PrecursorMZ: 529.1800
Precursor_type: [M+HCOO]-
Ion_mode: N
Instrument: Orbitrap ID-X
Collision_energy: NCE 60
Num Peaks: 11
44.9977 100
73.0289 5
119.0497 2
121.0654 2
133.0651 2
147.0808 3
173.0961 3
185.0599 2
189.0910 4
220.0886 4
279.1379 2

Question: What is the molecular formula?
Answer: C25H31ClF2O5
Question: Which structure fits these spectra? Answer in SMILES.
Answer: CCC(=O)OC1(C(=O)CCl)C(C)CC2C3CC(F)C4=CC(=O)C=CC4(C)C3(F)C(O)CC21C
Question: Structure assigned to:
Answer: Halobetasol propionate
